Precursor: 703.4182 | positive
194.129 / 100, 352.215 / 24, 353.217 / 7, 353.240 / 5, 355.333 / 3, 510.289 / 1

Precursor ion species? [2M+H]+
What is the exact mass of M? 351.2059
So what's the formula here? C20H25N5O
Peak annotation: 352.215 C20H26N5O+, 194.129 C10H16N3O+
Equivalents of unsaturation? 11
Exam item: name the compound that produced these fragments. 3-[1-({[(2S,3R)-1-methyl-2-(1-methyl-1H-pyrazol-4-yl)-6-oxopiperidin-3-yl]methyl}amino)ethyl]benzonitrile
Propose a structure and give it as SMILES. CC(NCC1CCC(=O)N(C)C1c1cnn(C)c1)c1cccc(C#N)c1
MS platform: Bruker timsTOF Pro 2
Collision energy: 20 eV
CCS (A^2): 272.8
